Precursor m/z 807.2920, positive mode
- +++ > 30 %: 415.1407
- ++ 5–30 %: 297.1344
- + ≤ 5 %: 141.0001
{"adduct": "[2M+Na]+", "formula": "C18H24N4O4S", "fragments": "415.1407 C18H24N4NaO4S+; 297.1344 C16H17N4O2+", "name": "3-[1-(1,1-dioxo-1lambda6-thiolan-3-yl)-3-methyl-1H-pyrazol-5-yl]-1-[2-(4-methoxyphenyl)ethyl]urea", "smiles": "COc1ccc(CCNC(=O)Nc2cc(C)nn2C2CCS(=O)(=O)C2)cc1", "instrument": "Bruker timsTOF Pro 2", "collision_energy": "stepped 20/40/60 eV", "ccs": "263.8"}
